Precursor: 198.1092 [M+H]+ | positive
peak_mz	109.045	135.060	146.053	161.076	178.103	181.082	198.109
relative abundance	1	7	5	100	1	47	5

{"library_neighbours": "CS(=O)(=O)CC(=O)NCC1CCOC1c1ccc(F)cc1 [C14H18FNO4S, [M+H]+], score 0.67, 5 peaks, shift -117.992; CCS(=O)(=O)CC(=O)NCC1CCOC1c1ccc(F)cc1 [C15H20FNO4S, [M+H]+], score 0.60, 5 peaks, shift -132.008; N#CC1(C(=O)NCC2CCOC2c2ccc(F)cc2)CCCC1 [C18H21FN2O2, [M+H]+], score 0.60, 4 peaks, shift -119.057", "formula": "C11H13F2N", "fragments": "181.082 C11H11F2+, 161.076 C11H10F+, 146.053 C10H7F+", "neutral_losses": "H3N (ammonia) to 181.082", "smiles": "NCC(=CF)CCc1ccc(F)cc1", "name": "Mofegiline", "instrument": "Orbitrap ID-X", "collision_energy": "NCE 15%"}
